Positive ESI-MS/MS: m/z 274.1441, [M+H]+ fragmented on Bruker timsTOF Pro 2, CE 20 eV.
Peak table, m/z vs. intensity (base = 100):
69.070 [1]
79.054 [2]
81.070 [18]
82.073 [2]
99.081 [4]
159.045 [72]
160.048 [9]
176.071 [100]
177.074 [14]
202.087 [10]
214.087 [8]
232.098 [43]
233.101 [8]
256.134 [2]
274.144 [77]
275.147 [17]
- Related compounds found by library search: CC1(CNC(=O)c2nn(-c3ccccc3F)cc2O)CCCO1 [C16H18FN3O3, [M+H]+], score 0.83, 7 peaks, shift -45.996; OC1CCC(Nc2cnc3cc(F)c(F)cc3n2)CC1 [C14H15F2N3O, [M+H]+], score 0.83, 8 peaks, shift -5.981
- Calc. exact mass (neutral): 273.1365
- State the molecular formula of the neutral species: C16H19NO3
- Which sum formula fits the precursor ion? C16H20NO3+
- MS2 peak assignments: 232.098 C13H14NO3+, 214.087 C13H12NO2+, 202.087 C12H12NO2+, 176.071 C10H10NO2+, 159.045 C10H7O2+, 99.081 C6H11O+, 81.070 C6H9+
- Proposed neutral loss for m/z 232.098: C3H6
- Total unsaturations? 8
- Give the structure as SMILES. Cc1c(C(=O)NC2CCOC(C)C2)oc2ccccc12
